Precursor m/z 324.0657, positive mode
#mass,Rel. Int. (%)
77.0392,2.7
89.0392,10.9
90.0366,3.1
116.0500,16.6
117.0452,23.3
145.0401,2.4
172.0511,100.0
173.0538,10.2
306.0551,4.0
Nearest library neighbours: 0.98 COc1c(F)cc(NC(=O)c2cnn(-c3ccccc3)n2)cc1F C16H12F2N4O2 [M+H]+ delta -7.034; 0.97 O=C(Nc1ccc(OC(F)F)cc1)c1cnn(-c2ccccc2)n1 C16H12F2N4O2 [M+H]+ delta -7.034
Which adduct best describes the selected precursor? [M+H]+
Formulas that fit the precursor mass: C16H10ClN5O (+3.2 ppm), C13H20Cl2NO2P (-7.6 ppm), C10H9N7O6 (-9.3 ppm), C9H6F5N7O (+9.4 ppm), C9H17Cl2F2N3O3 (-9.5 ppm); 80 CHNOPSFCl formulas within 10 ppm
Formula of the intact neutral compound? C16H10ClN5O
Fragment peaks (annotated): 306.0551 C16H9ClN5+; 172.0511 C9H6N3O+; 117.0452 C7H5N2+
What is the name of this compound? N-(3-chloro-4-cyanophenyl)-2-phenyl-2H-1,2,3-triazole-4-carboxamide
Tentative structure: C(=O)(Nc1ccc(C#N)c(Cl)c1)c1cnn(-c2ccccc2)n1
Instrument: Bruker timsTOF Pro 2
Collision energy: 40 eV
CCS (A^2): 182.8
